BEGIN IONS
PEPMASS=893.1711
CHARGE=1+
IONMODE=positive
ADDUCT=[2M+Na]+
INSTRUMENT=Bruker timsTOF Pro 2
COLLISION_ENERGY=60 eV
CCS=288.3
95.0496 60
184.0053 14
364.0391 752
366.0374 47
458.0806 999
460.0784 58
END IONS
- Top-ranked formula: C21H22ClNO5S
- Groups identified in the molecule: amide, sulfone, benzene ring, furan, aryl chloride
- What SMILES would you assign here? Cc1ccc(CN(C(=O)c2oc3cc(C)c(Cl)cc3c2C)C2CCS(=O)(=O)C2)o1
